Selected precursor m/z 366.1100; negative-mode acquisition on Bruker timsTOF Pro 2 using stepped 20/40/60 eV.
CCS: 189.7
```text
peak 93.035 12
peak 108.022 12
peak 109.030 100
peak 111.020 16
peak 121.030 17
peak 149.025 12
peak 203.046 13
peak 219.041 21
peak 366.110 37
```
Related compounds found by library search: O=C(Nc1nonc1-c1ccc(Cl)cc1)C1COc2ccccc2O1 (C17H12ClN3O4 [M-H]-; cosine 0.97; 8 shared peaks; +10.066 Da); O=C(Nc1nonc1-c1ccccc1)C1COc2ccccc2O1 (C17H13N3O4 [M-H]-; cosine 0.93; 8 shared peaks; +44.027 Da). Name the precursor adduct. [M-H]-. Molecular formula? C19H17N3O5. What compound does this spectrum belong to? N-[4-(4-ethoxyphenyl)-1,2,5-oxadiazol-3-yl]-2,3-dihydro-1,4-benzodioxine-2-carboxamide. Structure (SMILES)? CCOc1ccc(-c2nonc2NC(=O)C2COc3ccccc3O2)cc1.
